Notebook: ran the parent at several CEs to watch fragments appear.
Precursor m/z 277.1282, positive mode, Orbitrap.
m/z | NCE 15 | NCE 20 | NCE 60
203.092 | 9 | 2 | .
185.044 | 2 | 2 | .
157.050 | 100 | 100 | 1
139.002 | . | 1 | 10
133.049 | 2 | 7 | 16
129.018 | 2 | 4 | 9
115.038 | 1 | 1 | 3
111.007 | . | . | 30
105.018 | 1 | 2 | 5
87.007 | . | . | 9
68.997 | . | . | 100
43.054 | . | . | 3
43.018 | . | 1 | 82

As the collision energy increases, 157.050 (C7H9O4+) gives way to 68.997 (C3HO2+) as the dominant ion.
Adduct	[M+H]+
Fragments	157.050 C7H9O4+; 139.002 C6H3O4+; 133.049 C5H9O4+; 111.007 C5H3O3+; 68.997 C3HO2+; 43.018 C2H3O+
Formula	C12H20O7
Name	Triethyl
Smiles	CCOC(=O)CC(O)(CC(=O)OCC)C(=O)OCC
